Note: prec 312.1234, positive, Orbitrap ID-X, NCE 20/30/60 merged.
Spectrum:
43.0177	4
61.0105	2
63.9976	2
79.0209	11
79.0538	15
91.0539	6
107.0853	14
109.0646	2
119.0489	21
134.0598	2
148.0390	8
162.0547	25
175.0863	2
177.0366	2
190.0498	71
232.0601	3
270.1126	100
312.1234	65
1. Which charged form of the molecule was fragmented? [M+H]+
2. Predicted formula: C18H17NO4
3. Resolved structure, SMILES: CC(=O)Oc1ccc(N2C(=O)C3C4C=CC(CC4)C3C2=O)cc1
